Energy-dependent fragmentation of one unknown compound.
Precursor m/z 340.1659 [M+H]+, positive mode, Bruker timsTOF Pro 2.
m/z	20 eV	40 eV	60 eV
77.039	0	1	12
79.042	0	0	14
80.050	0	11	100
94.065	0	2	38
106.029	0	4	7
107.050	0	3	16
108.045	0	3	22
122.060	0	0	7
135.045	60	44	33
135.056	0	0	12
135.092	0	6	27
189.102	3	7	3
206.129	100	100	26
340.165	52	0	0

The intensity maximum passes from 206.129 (C11H16N3O+) at low energy to 80.050 (C5H6N+) at high energy.
1. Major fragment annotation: 206.129 C11H16N3O+; 135.092 C8H11N2+; 135.056 C7H7N2O+; 135.045 C8H7O2+; 108.045 C6H6NO+; 107.050 C7H7O+; 94.065 C6H8N+; 80.050 C5H6N+
2. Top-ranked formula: C19H21N3O3
3. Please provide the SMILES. Cc1ccc(C(=O)NC2CCN(C(=O)c3ccncc3)CC2)c(O)c1
4. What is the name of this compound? 2-hydroxy-4-methyl-N-[1-(pyridine-4-carbonyl)piperidin-4-yl]benzamide
